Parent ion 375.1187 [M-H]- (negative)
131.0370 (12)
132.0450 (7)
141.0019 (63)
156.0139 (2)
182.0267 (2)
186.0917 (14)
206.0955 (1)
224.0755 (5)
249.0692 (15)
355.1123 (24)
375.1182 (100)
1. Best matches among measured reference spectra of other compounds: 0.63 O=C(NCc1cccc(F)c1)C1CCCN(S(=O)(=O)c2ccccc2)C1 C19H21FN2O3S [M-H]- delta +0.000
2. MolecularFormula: C19H21FN2O3S
3. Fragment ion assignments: 355.1123 C19H19N2O3S-; 224.0755 C11H14NO2S-; 186.0917 C12H12NO-; 141.0019 C6H5O2S-; 132.0450 C8H6NO-; 131.0370 C8H5NO-
4. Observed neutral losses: FH (hydrogen fluoride) to 355.1123
5. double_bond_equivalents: 10
6. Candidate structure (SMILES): c1(S(=O)(=O)N2CCCC(C(=O)NCc3ccccc3F)C2)ccccc1
7. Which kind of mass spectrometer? Bruker timsTOF Pro 2
8. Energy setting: 20 eV
9. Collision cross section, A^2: 186.0
